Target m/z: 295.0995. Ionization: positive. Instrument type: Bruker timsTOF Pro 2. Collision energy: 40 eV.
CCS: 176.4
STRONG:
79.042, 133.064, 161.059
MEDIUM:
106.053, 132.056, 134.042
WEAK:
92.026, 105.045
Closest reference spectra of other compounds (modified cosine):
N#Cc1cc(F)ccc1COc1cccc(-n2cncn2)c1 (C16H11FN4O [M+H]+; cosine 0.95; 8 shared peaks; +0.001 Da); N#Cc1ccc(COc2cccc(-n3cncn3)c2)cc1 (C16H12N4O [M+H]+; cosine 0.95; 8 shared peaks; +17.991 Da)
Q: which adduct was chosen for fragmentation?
[M+H]+
Candidate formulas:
C13H20F2OS2 (-0.5 ppm), C16H11FN4O (+1.8 ppm), C13H12F2N4O2 (-2.1 ppm), C14H16FN2O2P (-3.8 ppm), C15H15FO5 (+6.4 ppm); 40 CHNOPSFCl formulas within 10 ppm
Formula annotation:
C16H11FN4O
Product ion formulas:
161.059 C8H7N3O+; 132.056 C7H6N3+
Annotation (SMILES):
N#Cc1ccc(COc2cccc(-n3cncn3)c2)c(F)c1
